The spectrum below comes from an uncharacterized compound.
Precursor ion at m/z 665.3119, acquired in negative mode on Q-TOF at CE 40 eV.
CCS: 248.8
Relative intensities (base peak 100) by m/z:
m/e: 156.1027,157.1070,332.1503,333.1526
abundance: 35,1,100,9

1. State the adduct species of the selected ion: [2M-H]-
2. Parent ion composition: C36H45N2O10-
3. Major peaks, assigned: 332.1503 C18H22NO5-, 156.1027 C8H14NO2-
4. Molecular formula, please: C18H23NO5
5. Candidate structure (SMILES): O=C(O)CCC1CCCN(C(=O)Cc2ccc3c(c2)OCCO3)C1
